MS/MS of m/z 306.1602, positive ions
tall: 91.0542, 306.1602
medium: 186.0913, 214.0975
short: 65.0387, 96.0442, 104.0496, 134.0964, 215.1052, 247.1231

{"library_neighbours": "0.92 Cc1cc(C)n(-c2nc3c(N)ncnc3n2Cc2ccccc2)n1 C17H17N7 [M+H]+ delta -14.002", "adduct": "[M+H]+", "neutral_mass": "305.1528", "formula": "C19H19N3O", "smiles": "CN(Cc1ccccc1)Cc1cc(=O)nc(-c2ccccc2)[nH]1", "instrument": "Orbitrap ID-X", "collision_energy": "stepped or merged NCE 15/20/30/60"}
